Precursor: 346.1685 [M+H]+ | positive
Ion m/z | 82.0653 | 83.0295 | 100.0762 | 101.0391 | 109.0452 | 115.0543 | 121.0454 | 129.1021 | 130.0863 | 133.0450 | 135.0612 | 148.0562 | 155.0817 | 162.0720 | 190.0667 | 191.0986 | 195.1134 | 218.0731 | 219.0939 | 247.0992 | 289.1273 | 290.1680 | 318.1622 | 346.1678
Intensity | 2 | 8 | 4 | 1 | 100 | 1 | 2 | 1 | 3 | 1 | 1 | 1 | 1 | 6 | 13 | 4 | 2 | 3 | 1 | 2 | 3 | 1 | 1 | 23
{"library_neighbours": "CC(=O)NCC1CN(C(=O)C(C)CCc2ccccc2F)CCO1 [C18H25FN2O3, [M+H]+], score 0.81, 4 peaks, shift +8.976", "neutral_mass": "345.1601", "candidate_formulas": "C16H27NO5S (+0.7 ppm), C17H20FN5O2 (+3.2 ppm), C9H25ClFN9S (-4.0 ppm); 47 CHNOPSFCl formulas within 10 ppm", "formula": "C17H20FN5O2", "precursor_ion": "C17H21FN5O2+", "rdbe": "10", "groups": "amide; benzene ring; aryl fluoride", "smiles": "CCNC(=O)C1CN(C(=O)c2nnn(Cc3ccc(F)cc3)c2C)C1", "instrument": "Bruker timsTOF Pro 2", "collision_energy": "20/40/60 eV combined", "ccs": "185.1"}
